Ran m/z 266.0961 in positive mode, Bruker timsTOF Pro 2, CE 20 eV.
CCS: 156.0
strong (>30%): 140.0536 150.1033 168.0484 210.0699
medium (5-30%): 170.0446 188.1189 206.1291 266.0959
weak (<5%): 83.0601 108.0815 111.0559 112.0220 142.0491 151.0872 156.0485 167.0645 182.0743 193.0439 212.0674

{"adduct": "[M+H]+", "formula": "C12H15N3O2S", "smiles": "CCc1nc(Cn2c3c(sc2=O)CCCC3)no1", "name": "3-[(5-ethyl-1,2,4-oxadiazol-3-yl)methyl]-2,3,4,5,6,7-hexahydro-1,3-benzothiazol-2-one"}
